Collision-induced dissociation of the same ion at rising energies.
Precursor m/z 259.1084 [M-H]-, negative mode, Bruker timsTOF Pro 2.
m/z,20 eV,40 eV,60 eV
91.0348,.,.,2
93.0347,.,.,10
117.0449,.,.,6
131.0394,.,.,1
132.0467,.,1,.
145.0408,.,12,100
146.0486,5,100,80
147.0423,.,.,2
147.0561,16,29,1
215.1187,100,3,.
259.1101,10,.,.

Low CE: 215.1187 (C13H15N2O-) most intense. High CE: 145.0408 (C8H5N2O-) most intense.
{"fragments": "215.1187 C13H15N2O-, 147.0561 C8H7N2O-, 146.0486 C8H6N2O-, 145.0408 C8H5N2O-", "formula": "C14H16N2O3", "smiles": "Cc1ccc2oc(N3CCCC(C(=O)O)C3)nc2c1"}
